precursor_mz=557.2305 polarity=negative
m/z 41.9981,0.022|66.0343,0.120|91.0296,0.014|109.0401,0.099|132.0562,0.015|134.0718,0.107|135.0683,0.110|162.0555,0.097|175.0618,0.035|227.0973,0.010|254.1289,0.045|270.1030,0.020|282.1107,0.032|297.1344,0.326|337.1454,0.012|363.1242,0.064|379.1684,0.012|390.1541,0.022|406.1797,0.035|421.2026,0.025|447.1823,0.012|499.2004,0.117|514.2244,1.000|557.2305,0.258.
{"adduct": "[M-H]-", "neutral_mass": "558.2391", "candidate_formulas": "C22H41ClF2N6O2S2 (-2.0 ppm), C30H31FN6O4 (-2.3 ppm), C26H41ClFN4O2PS (+3.1 ppm); 229 CHNOPSFCl formulas within 5 ppm", "formula": "C30H31FN6O4", "fragments": "514.2244 C29H29FN5O3-; 297.1344 C16H17N4O2-; 282.1107 C15H14N4O2-; 254.1289 C15H16N3O-; 162.0555 C9H8NO2-; 134.0718 C7H8N3-; 109.0401 C5H5N2O-; 66.0343 C4H4N-", "groups": "amide, methoxy, benzene ring, pyrazole, aryl fluoride", "smiles": "COc1c(C)cc(NC(=O)c2nn(Cc3ccc(F)cc3)c3c2CN(C(=O)c2ccc[nH]2)CC3(C)C(N)=O)cc1C", "instrument": "Orbitrap ID-X", "collision_energy": "merged NCE 20/30/60"}
